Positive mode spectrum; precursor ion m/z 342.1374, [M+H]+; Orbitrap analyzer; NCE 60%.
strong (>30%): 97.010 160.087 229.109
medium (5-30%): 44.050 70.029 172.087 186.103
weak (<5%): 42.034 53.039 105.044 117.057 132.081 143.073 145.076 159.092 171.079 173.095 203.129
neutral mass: 341.1310
formula: C17H19N5OS
rdbe: 11
groups: urea, pyridine, thiophene, pyrazole
smiles: Cc1cc(-c2cccnc2)nn1CCNC(=O)NCc1cccs1
